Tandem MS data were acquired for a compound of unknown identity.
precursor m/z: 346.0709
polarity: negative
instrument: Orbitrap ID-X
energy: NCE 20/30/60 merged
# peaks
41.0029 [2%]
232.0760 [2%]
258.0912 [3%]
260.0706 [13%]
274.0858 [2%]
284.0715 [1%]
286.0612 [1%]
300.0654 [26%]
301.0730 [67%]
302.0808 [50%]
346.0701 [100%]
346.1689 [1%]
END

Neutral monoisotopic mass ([M-H]-): 346.0709 + 1.0073 = 347.0782 Da
5 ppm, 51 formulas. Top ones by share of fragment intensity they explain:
C18H15F2NO2S -2.8 ppm, 99%
C12H14F5NO5 -3.0 ppm, 99%
C20H13NO5 -3.4 ppm, 99%
C11H15FN5O5P -3.8 ppm, 99%
Tied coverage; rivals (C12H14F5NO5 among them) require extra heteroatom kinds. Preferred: C20H13NO5, -3.4 ppm, RDBE 15.
Diagnostic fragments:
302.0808 C19H12NO3-, loss of carbon dioxide (CO2)
301.0730 C19H11NO3-, loss of CHO2
300.0654 C19H10NO3-, loss of formic acid (or H2O + CO) (CH2O2)
258.0912 C18H12NO-, loss of C2O4
Fragment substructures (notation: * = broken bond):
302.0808 *c1ccc(N)cc1C1(*)c2ccc(O)cc2Oc2cc(O)ccc21
301.0730 *c1ccc(N)cc1C1(*)c2ccc(O)cc2Oc2cc(O)ccc21
300.0654 *c1ccc(N)cc1C1(*)c2ccc(O)cc2Oc2cc(O)ccc21
Name: 6-Aminofluorescein; Formula: C20H13NO5; SMILES: Nc1ccc2c(c1)C1(OC2=O)c2ccc(O)cc2Oc2cc(O)ccc21
